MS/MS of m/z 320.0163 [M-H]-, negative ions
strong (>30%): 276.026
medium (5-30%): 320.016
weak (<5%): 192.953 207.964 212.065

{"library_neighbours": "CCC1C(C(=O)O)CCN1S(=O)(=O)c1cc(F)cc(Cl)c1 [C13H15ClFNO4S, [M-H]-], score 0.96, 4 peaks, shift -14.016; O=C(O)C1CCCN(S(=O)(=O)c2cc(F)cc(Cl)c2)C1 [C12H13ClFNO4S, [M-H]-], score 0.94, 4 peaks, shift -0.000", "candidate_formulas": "C12H13ClFNO4S (-0.6 ppm), C11H11ClF2N3O2P (-3.0 ppm), C8H13ClFNO9 (-8.4 ppm), C9H17Cl2NO5S (+9.7 ppm); 84 CHNOPSFCl formulas within 10 ppm", "formula": "C12H13ClFNO4S", "fragments": "276.026 C11H12ClFNO2S-", "neutral_losses": "CO2 (carbon dioxide) to 276.026", "smiles": "CC1CN(S(=O)(=O)c2cc(F)cc(Cl)c2)CC1C(=O)O", "instrument": "Bruker timsTOF Pro 2", "collision_energy": "20 eV", "ccs": "174.1"}
